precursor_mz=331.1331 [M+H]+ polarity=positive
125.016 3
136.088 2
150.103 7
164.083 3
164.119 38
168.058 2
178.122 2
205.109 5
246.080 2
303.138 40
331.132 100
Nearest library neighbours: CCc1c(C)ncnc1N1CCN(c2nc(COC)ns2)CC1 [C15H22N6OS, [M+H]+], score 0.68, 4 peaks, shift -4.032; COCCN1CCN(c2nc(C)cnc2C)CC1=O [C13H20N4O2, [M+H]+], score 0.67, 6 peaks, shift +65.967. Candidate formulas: C14H22N2O5S (+2.7 ppm), C17H19ClN4O (+3.3 ppm), C13H24ClFO6 (+3.9 ppm), C12H25ClFN2O3P (-5.2 ppm), C13H23N4O2PS (-6.4 ppm); 63 CHNOPSFCl formulas within 10 ppm. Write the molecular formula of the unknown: C17H19ClN4O. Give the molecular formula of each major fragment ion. 303.138 C16H20ClN4+; 164.119 C9H14N3+; 150.103 C8H12N3+; 125.016 C7H6Cl+. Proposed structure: Cc1cc(C)nc(N2CCN(Cc3cccc(Cl)c3)C(=O)C2)n1. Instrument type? Bruker timsTOF Pro 2. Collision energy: 20 eV. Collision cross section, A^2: 171.8.
